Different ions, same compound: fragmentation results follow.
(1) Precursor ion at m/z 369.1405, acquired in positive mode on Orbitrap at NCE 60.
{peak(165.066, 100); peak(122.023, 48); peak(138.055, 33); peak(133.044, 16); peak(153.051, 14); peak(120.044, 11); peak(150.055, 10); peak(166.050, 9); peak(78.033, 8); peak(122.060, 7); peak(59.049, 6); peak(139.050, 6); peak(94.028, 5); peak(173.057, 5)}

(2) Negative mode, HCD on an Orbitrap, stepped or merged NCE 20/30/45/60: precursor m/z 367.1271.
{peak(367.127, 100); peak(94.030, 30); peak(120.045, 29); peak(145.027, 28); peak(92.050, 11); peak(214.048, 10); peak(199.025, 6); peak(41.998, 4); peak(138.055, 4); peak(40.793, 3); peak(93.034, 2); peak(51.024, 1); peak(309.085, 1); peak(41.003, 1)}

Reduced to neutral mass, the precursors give 368.1332 from 369.1405 as [M+H]+, 368.1344 from 367.1271 as [M-H]-.
Q: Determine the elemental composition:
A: C18H19F3N2O3
Q: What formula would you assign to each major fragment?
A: from the [M-H]- precursor, 199.025 C9H4F3NO-, 145.027 C7H4F3-, 120.045 C7H6NO-, 94.030 C5H4NO-, 92.050 C6H6N-
Q: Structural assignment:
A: COCCn1cc(C(=O)NC(C)c2cccc(C(F)(F)F)c2)ccc1=O
